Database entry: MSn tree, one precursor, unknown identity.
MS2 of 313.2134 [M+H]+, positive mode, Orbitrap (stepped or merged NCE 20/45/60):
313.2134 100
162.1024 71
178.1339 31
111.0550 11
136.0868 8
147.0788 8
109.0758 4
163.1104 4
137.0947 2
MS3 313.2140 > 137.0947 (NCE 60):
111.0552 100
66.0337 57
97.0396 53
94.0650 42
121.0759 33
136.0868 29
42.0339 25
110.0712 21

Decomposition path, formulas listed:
C17H25N6+ -(C10H14N3)-> C7H11N3+
1. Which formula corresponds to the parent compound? C17H24N6
2. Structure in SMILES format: Cc1cnc(N2CCN(c3cc(C)nc(C(C)C)n3)CC2)nc1
